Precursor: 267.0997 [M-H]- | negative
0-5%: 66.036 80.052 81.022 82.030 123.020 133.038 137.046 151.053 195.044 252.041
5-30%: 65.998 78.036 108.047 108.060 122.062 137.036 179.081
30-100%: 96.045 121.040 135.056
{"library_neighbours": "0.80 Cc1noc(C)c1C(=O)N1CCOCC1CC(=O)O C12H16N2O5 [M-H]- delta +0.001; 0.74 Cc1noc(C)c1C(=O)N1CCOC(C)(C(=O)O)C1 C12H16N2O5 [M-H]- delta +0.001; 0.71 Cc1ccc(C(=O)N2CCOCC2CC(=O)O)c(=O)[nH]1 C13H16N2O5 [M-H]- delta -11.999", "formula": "C12H16N2O5", "fragments": "195.044 C8H7N2O4-, 108.047 C6H6NO-, 96.045 C5H6NO-, 82.030 C4H4NO-, 81.022 C4H3NO-, 78.036 C5H4N-, 66.036 C4H4N-, 65.998 C3NO-", "smiles": "Cc1noc(C)c1C(=O)N1CC(C)OC(C(=O)O)C1", "instrument": "Bruker timsTOF Pro 2", "collision_energy": "40 eV", "ccs": "163.7"}
